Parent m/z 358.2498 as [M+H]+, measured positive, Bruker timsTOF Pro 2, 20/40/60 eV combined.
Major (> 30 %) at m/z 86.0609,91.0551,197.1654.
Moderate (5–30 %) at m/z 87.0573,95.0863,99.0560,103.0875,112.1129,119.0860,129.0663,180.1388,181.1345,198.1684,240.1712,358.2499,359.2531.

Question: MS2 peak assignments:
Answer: 240.1712 C12H22N3O2+, 197.1654 C11H21N2O+, 181.1345 C10H17N2O+, 129.0663 C5H9N2O2+, 95.0863 C7H11+, 91.0551 C7H7+, 87.0573 C3H7N2O+, 86.0609 C4H8NO+
Question: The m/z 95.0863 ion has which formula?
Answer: C7H11+
Question: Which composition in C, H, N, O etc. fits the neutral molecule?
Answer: C21H31N3O2
Question: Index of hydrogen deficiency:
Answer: 8
Question: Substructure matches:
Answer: amide; urea; benzene ring; piperazine
Question: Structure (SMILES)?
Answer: CCC(NC(=O)N1CCN(C(C)=O)C2(CCCCC2)C1)c1ccccc1
